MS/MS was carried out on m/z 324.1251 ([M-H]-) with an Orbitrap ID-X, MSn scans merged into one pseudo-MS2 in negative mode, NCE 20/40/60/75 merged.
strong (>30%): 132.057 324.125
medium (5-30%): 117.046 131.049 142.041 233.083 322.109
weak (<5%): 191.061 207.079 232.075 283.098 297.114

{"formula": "C20H15N5", "fragments": "132.057 C7H6N3-; 131.049 C7H5N3-; 117.046 C7H5N2-", "smiles": "c1c(Nc2nc3ccccc3[nH]2)cccc1-c1nc2ccccc2[nH]1"}
